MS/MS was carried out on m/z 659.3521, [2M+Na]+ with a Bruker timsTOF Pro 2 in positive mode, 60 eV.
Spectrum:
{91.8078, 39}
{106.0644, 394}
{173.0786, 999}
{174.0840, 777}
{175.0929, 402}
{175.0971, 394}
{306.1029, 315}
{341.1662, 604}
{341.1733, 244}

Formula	C15H22N6O2
Smiles	Cc1nn(C)c(C)c1OCC(=O)N1CCCCC1c1nc[nH]n1
